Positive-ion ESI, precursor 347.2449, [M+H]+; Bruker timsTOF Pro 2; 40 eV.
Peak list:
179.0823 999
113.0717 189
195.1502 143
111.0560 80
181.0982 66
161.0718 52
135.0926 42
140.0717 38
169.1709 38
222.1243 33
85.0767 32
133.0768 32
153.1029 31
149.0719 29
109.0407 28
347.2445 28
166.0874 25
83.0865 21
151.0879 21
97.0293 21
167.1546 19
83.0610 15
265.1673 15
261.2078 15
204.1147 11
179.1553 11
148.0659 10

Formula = C19H30N4O2
Smiles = Cn1ccnc1C1OCCC1C(=O)N1CCN(C2CCCCC2)CC1
